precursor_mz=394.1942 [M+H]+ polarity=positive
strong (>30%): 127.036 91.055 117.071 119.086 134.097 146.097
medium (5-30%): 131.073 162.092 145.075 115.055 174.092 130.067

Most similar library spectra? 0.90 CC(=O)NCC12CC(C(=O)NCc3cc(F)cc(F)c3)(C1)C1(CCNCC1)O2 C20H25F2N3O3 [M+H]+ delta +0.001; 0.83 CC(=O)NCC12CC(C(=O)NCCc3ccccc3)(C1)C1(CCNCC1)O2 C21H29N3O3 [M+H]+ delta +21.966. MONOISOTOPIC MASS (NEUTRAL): 393.1864. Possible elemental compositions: C13H31ClF2N5O2P (-0.7 ppm), C20H25F2N3O3 (+1.3 ppm), C12H24FN9O5 (-3.9 ppm), C12H27N9O4S (-9.5 ppm); 80 CHNOPSFCl formulas within 10 ppm. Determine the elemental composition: C20H25F2N3O3. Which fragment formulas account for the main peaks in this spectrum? 145.075 C9H9N2+; 131.073 C9H9N+; 127.036 C7H5F2+. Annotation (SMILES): CC(=O)NCC12CC(C(=O)NCc3cccc(F)c3F)(C1)C1(CCNCC1)O2. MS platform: Bruker timsTOF Pro 2. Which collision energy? 60 eV. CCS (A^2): 193.9.
